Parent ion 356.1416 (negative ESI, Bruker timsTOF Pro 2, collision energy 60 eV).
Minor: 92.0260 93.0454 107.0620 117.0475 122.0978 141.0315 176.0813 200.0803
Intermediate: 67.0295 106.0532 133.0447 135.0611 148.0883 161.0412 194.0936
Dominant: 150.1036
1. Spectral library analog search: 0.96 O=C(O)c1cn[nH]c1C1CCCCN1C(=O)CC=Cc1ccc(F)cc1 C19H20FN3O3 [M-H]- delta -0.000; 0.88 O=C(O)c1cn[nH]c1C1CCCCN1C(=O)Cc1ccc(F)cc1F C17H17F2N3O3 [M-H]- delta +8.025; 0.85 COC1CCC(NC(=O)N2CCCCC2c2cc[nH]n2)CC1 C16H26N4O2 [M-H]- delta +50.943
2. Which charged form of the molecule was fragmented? [M-H]-
3. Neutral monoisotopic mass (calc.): 357.1489
4. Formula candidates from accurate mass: C19H20FN3O3 (0.0 ppm), C10H23N5O9 (-2.0 ppm), C14H24ClN7S (-3.8 ppm), C19H23N3O2S (-6.2 ppm), C15H26ClF2NO4 (-8.3 ppm); 67 CHNOPSFCl formulas within 10 ppm
5. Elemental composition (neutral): C19H20FN3O3
6. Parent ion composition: C19H19FN3O3-
7. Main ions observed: 150.1036 C8H12N3-, 148.0883 C8H10N3-, 67.0295 C3H3N2-
8. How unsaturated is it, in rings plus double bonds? 11
9. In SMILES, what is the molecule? O=C(O)c1cn[nH]c1C1CCCCN1C(=O)CC=Cc1cccc(F)c1
10. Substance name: 5-{1-[4-(3-fluorophenyl)but-3-enoyl]piperidin-2-yl}-1H-pyrazole-4-carboxylic acid
